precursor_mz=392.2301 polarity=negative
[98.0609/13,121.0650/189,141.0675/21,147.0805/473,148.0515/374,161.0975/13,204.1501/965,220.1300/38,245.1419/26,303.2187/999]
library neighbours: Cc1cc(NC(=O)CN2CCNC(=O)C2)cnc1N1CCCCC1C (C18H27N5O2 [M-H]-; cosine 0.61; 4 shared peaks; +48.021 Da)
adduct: [M+HCOO]-
formula: C18H29N5O2
rdbe: 7
smiles: CCCC(NC(N)=O)C(=O)Nc1cnc(N2CCCCC2C)c(C)c1
instrument: Bruker timsTOF Pro 2
collision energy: 60 eV
ccs: 284.4
